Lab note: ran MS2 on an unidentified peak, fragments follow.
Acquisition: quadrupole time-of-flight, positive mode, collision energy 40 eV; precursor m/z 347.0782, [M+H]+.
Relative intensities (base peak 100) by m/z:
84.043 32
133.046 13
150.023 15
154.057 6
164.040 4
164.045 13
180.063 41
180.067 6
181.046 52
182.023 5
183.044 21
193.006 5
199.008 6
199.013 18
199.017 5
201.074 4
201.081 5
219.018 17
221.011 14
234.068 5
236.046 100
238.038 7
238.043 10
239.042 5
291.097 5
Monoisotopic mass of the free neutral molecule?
346.0696
PRECURSOR_FORMULA:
C15H15ClF3N2O2+
What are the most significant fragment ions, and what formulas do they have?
236.046 C10H10ClF3N+; 219.018 C10H7ClF3+; 84.043 C4H6NO+
Interpret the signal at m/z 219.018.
C10H7ClF3+
Going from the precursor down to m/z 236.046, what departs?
C5H5NO2
Write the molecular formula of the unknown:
C15H14ClF3N2O2
How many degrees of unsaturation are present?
8
Please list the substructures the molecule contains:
amide; lactam; benzene ring; trifluoromethyl; aryl chloride
SMILES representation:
N1CC(C(=O)NC2(c3cc(C(F)(F)F)ccc3Cl)CC2)CC1=O
